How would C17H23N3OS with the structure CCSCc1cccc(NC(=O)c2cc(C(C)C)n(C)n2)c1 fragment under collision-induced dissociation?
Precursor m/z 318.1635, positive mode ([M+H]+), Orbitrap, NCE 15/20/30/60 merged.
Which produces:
mass_to_charge = [108.068,132.044,151.087,214.098,256.145,318.164]
h = [4,7,27,14,100,16]
ann = ["C6H8N2+","C8H6NO+","C8H11N2O+","C12H12N3O+","C15H18N3O+","C17H24N3OS+"]
